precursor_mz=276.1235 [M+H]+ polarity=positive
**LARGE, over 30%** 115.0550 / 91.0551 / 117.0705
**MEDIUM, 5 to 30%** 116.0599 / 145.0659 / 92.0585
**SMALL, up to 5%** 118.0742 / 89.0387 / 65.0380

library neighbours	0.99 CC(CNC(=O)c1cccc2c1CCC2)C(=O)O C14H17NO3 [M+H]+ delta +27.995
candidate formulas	C10H20F3NO2S (-1.7 ppm), C15H17NO4 (+1.7 ppm), C8H14F5N5 (-2.6 ppm); 18 CHNOPSFCl formulas within 10 ppm
formula	C15H17NO4
diagnostic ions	91.0551 = benzyl/tropylium
smiles	C1Cc2cccc(C(=O)N3CCOC(C(=O)O)C3)c2C1
instrument	Bruker timsTOF Pro 2
collision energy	60 eV
ccs	159.4
